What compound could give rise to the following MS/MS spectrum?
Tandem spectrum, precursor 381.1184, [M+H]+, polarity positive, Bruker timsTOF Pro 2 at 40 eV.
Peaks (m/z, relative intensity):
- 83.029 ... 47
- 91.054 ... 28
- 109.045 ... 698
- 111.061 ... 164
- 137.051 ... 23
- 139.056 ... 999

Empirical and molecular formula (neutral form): C19H19ClF2N2O2
Groups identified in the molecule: amide, methoxy, tertiary amine, benzene ring, piperazine, aryl fluoride, aryl chloride
In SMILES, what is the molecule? Fc1ccc(OC)c(CN2CCN(C(=O)c3ccc(Cl)cc3F)CC2)c1
